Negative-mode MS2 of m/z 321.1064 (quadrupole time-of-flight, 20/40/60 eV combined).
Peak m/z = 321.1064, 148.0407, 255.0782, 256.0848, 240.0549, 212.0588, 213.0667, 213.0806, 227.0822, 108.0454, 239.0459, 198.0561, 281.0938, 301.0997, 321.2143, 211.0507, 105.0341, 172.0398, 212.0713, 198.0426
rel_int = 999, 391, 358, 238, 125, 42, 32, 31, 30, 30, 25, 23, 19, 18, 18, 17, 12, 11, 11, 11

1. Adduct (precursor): [M-H]-
2. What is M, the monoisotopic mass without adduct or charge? 322.1129
3. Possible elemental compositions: C9H22ClF2N4O2P (-0.1 ppm), C16H16F2N2O3 (+2.4 ppm), C10H21ClF2N2O5 (+9.2 ppm), C14H24FO3PS (-9.6 ppm); 59 CHNOPSFCl formulas within 10 ppm
4. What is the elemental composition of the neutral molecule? C16H16F2N2O3
5. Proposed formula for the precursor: C16H15F2N2O3-
6. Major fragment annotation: 256.0848 C14H12N2O3-; 255.0782 C14H11N2O3-; 240.0549 C13H8N2O3-; 212.0588 C12H8N2O2-; 148.0407 C8H6NO2-
7. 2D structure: Cc1ccc(NC(=O)c2ccc(=O)n(C)c2)cc1OCC(F)F
